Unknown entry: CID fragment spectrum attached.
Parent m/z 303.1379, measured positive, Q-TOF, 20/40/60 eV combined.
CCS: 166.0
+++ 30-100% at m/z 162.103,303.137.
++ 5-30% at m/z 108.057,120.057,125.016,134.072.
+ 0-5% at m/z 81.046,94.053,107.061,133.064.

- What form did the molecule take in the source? [M+H]+
- So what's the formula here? C16H19ClN4
- Canonical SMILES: c1ccnnc1N1CCCC(NCc2ccccc2Cl)C1
